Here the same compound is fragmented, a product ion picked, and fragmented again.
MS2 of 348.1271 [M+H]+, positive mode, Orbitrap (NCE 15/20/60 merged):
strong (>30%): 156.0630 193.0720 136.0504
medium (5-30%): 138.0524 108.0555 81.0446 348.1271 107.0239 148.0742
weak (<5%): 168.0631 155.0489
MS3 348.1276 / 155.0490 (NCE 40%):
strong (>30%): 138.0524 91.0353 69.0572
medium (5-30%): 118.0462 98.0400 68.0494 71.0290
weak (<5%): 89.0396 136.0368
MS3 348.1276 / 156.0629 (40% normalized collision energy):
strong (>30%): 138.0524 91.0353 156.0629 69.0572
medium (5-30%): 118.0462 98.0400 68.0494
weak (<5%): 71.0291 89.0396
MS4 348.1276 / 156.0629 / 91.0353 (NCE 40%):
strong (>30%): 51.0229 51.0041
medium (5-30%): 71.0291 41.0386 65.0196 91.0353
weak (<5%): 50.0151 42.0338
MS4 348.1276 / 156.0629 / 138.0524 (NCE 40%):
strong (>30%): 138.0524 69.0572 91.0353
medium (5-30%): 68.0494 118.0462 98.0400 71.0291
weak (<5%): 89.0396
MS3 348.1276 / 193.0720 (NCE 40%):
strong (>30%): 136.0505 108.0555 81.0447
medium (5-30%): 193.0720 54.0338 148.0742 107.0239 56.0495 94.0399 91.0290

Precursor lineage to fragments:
C13H17F3N5O3+, minus C8H8N4O2 gives C5H9F3NO+, minus CH4FNO gives C4H5F2+
C13H17F3N5O3+, minus C8H8N4O2 gives C5H9F3NO+, minus H2O gives C5H7F3N+
C13H17F3N5O3+, minus C5H8F3NO gives C8H9N4O2+
Which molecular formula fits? C13H16F3N5O3
What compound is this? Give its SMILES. Cn1c(=O)c2[nH]c(CN3CCC(O)(C(F)(F)F)C3)nc2n(C)c1=O
